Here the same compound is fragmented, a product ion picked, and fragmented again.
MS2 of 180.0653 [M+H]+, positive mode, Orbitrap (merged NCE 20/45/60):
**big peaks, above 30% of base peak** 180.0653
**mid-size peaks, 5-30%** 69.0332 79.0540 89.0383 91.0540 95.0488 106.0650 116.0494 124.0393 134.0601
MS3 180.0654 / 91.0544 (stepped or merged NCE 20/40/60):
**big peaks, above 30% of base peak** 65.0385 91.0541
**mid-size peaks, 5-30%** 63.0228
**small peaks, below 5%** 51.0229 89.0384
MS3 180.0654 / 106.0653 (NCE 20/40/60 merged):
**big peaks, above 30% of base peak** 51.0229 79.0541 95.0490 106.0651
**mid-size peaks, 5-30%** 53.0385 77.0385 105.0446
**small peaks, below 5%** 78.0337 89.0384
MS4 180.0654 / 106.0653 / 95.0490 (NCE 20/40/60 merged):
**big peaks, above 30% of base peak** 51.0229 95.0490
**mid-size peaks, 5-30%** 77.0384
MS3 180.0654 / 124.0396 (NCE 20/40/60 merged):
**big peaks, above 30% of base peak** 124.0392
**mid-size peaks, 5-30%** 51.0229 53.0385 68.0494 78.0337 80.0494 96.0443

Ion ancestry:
C9H10NO3+, minus C2H2O3 gives C7H8N+
C9H10NO3+, minus C3H4O gives C6H6NO2+
{"formula": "C9H9NO3", "smiles": "O=C(O)c1cc(C2CC2)[nH]c(=O)c1"}
